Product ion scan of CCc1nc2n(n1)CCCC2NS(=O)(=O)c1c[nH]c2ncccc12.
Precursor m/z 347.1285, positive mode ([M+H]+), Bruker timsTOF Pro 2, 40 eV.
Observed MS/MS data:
(83.061,4),
(117.046,6) C7H5N2+,
(133.041,24),
(150.103,100) C8H12N3+,
(165.114,2) C8H13N4+,
(167.130,5) C8H15N4+,
(181.007,12) C7H5N2O2S+
